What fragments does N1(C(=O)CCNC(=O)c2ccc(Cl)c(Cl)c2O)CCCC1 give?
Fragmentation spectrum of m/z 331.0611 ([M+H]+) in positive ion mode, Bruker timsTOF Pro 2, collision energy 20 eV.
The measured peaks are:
Big peaks: [72.0809 [C4H10N+],126.0920 [C7H12NO+],143.1186 [C7H15N2O+],259.9882 [C10H8Cl2NO3+],331.0618 [C14H17Cl2N2O3+]]
Mid-size peaks: [188.9515 [C7H3Cl2O2+],217.9780 [C8H6Cl2NO2+]]
Ion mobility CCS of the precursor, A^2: 174.1
